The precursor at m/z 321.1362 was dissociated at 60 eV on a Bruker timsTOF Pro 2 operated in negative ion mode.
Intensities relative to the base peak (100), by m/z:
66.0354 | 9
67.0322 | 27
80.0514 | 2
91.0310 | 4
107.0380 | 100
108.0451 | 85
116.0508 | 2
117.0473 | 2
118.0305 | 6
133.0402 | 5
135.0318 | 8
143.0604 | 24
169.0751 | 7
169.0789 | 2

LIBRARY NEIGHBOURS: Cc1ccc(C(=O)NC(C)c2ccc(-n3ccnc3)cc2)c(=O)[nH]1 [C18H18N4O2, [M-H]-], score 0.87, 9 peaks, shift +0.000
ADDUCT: [M-H]-
NEUTRAL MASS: 322.1430
FORMULA: C18H18N4O2
FRAGMENTS: 108.0451 C6H6NO-, 67.0322 C3H3N2-, 66.0354 C4H4N-
SMILES: Cc1ccc(C(=O)NC(C)c2cccc(-n3ccnc3)c2)c(=O)[nH]1
